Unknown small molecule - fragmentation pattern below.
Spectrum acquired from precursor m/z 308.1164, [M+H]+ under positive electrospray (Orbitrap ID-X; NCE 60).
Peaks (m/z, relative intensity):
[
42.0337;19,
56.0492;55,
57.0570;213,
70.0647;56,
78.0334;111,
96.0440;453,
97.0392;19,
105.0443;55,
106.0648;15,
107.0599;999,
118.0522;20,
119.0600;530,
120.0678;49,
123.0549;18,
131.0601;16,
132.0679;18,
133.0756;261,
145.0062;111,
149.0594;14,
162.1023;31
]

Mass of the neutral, [M+H]+ basis: 308.1164 - 1.0073 = 307.1091 Da
Formula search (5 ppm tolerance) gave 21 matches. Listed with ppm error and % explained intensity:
C10H15F2N5O4 -0.3 ppm, 96%
C15H18ClN3O2 +1.2 ppm, 96%
C14H18N3O3P +1.8 ppm, 96%
C13H14FN5O3 +3.4 ppm, 96%
C13H17N5O2S -3.8 ppm, 100%
Of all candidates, C13H17N5O2S explains the product ions best (-3.8 ppm, RDBE 8).
Given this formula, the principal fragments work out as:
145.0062 C4H5N2O2S+, loss of C9H13N3
133.0756 C8H9N2+, loss of C5H9N3O2S
119.0600 C7H7N2+, loss of C6H11N3O2S
107.0599 C6H7N2+, loss of C7H11N3O2S
78.0334 C5H4N+, loss of C8H14N4O2S
70.0647 C4H8N+, loss of C9H10N4O2S
57.0570 C3H7N+, loss of C10H11N4O2S
Structural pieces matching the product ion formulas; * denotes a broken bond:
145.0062 *S(=O)(=O)c1cnn(C)c1
133.0756 *C1CN(c2ccccn2)C1
119.0600 *CN(C*)c1ccccn1
78.0334 *c1ccccn1
Confirmed: CN(C1CN(c2ccccn2)C1)S(=O)(=O)c1cnn(C)c1 (C13H17N5O2S).
Caveat: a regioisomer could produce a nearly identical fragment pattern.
